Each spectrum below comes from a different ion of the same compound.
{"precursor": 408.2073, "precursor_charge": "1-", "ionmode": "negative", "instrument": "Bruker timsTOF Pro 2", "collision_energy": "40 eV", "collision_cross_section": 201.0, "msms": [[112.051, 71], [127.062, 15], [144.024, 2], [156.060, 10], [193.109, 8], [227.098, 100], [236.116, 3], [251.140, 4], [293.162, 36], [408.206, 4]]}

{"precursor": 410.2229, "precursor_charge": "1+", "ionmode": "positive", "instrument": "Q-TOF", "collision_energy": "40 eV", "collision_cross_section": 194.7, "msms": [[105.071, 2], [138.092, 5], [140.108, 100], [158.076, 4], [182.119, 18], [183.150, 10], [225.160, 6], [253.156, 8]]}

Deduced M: 409.2146 from 408.2073 as [M-H]-; 409.2156 from 410.2229 as [M+H]+.
Question: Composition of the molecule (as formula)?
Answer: C19H31N5O3S
Question: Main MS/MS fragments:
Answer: from the [M+H]+ precursor, 253.156 C13H21N2O3+, 225.160 C12H21N2O2+, 183.150 C10H19N2O+, 182.119 C10H16NO2+, 140.108 C8H14NO+
Question: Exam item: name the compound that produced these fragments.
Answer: 3-(1-acetylpiperidin-4-yl)-N-methyl-N-({[5-(2-methylpropyl)-1,3,4-thiadiazol-2-yl]carbamoyl}methyl)propanamide
Question: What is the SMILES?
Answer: CC(=O)N1CCC(CCC(=O)N(C)CC(=O)Nc2nnc(CC(C)C)s2)CC1
